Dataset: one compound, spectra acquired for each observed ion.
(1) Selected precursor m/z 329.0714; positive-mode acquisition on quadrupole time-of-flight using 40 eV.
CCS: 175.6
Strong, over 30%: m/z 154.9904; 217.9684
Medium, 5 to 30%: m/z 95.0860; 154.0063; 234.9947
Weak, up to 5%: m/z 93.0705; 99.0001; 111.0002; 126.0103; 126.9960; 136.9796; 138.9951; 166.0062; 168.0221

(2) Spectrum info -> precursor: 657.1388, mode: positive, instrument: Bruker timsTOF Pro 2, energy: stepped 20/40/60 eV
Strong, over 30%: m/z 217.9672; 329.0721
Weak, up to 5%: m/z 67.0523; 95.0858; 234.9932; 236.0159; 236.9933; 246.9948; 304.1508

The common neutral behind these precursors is 328.0641 from 329.0714 as [M+H]+, 328.0658 from 657.1388 as [2M+H]+.
{"formula": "C14H17ClN2O3S", "fragments": "from the [M+H]+ precursor, 234.9947 C7H8ClN2O3S+, 217.9684 C7H5ClNO3S+, 154.0063 C7H5ClNO+, 95.0860 C7H11+", "name": "4-[(1R,6R)-7-azabicyclo[4.2.0]octane-7-carbonyl]-3-chlorobenzene-1-sulfonamide", "smiles": "NS(=O)(=O)c1ccc(C(=O)N2CC3CCCCC32)c(Cl)c1"}
